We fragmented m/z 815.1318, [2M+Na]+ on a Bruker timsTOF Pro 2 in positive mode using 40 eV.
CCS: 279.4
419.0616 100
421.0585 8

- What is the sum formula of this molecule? C18H18ClFN2O3S
